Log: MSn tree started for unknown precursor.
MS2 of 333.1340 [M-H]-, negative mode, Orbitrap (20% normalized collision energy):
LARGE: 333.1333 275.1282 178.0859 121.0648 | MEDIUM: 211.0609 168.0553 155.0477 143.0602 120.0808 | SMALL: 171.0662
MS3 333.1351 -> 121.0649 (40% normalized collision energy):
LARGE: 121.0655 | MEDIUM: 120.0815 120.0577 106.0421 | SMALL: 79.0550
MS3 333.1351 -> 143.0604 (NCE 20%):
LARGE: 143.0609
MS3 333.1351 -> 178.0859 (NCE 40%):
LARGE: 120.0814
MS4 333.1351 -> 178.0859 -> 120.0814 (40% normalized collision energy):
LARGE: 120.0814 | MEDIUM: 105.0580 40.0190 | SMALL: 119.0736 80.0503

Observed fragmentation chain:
C19H17N4O2- -(C10H10N2O2)-> C9H7N2-
Formula: C19H18N4O2
Name: 2-(3,5-dimethylphenoxy)-N'-(2-quinoxalinylmethylene)acetohydrazide
Smiles: Cc1cc(C)cc(OCC(=O)NN=Cc2cnc3ccccc3n2)c1
